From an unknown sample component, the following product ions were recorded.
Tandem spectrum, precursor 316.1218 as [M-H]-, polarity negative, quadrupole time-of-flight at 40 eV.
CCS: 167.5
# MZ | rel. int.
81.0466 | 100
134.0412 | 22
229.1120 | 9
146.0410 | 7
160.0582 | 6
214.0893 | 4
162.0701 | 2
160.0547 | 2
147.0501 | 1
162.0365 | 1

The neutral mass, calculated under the [M-H]- assumption, is 316.1218 + 1.0073 = 317.1291 Da.
Against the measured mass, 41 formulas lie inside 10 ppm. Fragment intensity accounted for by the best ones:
C7H18ClF2N9O 0.0 ppm, 100%
C15H16FN5O2 +0.9 ppm, 100%
C8H24N5O4PS +1.3 ppm, 100%
C12H17F2N5O3 -2.7 ppm, 100%
C10H19N7O3S +6.5 ppm, 100%
Coverage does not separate C15H16FN5O2 from C12H17F2N5O3; the formula is C15H16FN5O2 (+0.9 ppm, RDBE 10).
Product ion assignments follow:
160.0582 C10H7FN-, loss of C5H8N4O2
146.0410 C9H5FN-, loss of C6H10N4O2
134.0412 C8H5FN-, loss of C7H10N4O2
Likely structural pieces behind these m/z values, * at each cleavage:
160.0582 *CN1CC(*)Cc2cc(F)ccc21
146.0410 *C1Cc2cc(F)ccc2N(*)C1
We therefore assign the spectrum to O=C(O)C1Cc2cc(F)ccc2N(Cc2nnnn2C2CC2)C1, a compound of formula C15H16FN5O2.
